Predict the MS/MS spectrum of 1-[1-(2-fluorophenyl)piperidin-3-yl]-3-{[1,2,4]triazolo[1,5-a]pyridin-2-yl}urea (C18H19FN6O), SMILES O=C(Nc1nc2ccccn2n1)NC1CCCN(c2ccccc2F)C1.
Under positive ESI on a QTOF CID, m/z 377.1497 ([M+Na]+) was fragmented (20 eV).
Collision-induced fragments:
strong (>30%): 217.1119 377.1503
medium (5-30%): 157.0507 183.0259 183.0302
